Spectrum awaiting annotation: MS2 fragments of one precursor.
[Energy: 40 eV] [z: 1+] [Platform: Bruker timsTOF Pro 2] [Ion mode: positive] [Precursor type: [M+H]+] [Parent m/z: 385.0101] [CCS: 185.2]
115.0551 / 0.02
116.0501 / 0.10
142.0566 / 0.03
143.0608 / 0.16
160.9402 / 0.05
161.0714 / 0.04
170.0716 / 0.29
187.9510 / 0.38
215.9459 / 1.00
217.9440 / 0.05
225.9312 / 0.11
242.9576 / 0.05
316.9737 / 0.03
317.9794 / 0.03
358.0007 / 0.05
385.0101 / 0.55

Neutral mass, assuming [M+H]+: 385.0101 - 1.0073 = 384.0028 Da.
Allowing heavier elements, C17H10BrFN4O fits at +1.6 ppm (RDBE 14).
Which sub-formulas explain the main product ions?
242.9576 C8H5BrFN2O+, loss of C9H6N2
225.9312 C8H2BrFNO+, loss of C9H9N3
161.0714 C9H9N2O+, loss of C8H2BrFN2
143.0608 C9H7N2+, loss of C8H4BrFN2O
Substructure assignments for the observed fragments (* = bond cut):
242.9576 *Oc1ncnc2cc(F)c(Br)cc12
161.0714 *Oc1ccc(-n2cccn2)cc1
143.0608 *c1ccc(-n2cccn2)cc1
Taken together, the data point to Fc1cc2ncnc(Oc3ccc(-n4cccn4)cc3)c2cc1Br (C17H10BrFN4O).
